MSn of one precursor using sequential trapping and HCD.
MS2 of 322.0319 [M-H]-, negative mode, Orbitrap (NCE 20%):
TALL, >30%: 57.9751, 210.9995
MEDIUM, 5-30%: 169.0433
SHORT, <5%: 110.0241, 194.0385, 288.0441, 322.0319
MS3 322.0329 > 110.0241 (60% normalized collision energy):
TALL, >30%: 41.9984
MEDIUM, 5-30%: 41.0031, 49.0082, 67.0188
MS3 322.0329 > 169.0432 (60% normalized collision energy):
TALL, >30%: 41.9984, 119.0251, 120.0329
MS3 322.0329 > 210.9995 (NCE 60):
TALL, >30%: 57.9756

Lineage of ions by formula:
C13H12N3O3S2- -(C8H8N2OS2)-> C5H4NO2-
C13H12N3O3S2- -(C6H3NO2S)-> C7H9N2OS-
C13H12N3O3S2- -(C5H5NO2)-> C8H7N2OS2-
formula	C13H13N3O3S2
smiles	Cc1sc(NC(=S)NC(=O)c2ccco2)c(C(N)=O)c1C
